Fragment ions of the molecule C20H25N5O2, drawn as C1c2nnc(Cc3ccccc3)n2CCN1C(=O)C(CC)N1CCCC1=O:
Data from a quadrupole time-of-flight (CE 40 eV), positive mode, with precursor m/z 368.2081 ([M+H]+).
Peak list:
Major, over 30%: m/z 126.0921 [C7H12NO+]
Moderate, 5 to 30%: m/z 215.1302 [C12H15N4+]
Minor, up to 5%: m/z 98.0969 [C6H12N+]
CCS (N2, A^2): 185.3
